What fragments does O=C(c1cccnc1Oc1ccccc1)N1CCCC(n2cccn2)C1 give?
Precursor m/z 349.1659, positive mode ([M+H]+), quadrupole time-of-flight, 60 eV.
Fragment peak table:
Product m/z: 77.0387 78.0339 109.0282 115.0543 122.0234 127.0539 140.0501 141.0567 142.0653 146.0600 170.0604 198.0552
RelativeIntensity: 13 7 3 76 2 3 4 4 31 4 72 100
label: [C6H5+] [C5H4N+] - - [C6H4NO2+] - [C10H6N+] [C10H7N+] [C10H8N+] [C9H8NO+] [C11H8NO+] [C12H8NO2+]
CCS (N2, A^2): 178.8
